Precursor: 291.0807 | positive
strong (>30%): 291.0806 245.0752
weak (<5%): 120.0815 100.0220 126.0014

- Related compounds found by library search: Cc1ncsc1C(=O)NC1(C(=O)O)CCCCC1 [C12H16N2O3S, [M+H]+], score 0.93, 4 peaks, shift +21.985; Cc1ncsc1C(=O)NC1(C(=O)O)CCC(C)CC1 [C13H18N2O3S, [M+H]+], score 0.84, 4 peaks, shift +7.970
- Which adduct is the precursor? [M+H]+
- Which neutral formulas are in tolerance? C14H11F5O (+1.4 ppm), C14H14N2O3S (+3.1 ppm), C8H16F2N2O5S (-4.7 ppm), C9H20FO5PS (-6.5 ppm); 54 CHNOPSFCl formulas within 10 ppm
- Give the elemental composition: C14H14N2O3S
- Structure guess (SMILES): Cc1ncsc1C(=O)NC(Cc1ccccc1)C(=O)O
- Instrument: Bruker timsTOF Pro 2
- Which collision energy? 20 eV
- Collision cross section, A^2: 166.9
